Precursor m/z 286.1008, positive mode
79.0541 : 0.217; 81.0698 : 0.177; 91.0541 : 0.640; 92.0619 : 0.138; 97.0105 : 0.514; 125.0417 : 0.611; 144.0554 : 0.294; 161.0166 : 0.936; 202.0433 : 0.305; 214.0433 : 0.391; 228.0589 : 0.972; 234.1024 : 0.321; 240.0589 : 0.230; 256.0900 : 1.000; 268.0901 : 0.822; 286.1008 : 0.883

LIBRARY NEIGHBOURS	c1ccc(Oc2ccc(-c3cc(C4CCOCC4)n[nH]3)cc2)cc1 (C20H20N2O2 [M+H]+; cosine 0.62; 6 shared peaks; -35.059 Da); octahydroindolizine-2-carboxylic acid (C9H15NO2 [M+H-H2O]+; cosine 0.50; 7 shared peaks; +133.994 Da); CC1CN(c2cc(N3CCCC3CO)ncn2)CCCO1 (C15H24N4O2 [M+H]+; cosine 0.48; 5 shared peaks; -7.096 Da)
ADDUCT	[M+H]+
FORMULA	C15H15N3OS
PRECURSOR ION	C15H16N3OS+
FRAGMENTS	268.0901 C15H14N3S+; 256.0900 C14H14N3S+; 228.0589 C12H10N3S+
NEUTRAL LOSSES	H2O (water) to 268.0901; CH2O (formaldehyde) to 256.0900
SMILES	c1ccc2c(-c3nc(C4CCOCC4)cs3)n[nH]c2c1
INSTRUMENT	Orbitrap ID-X
COLLISION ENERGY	NCE 45
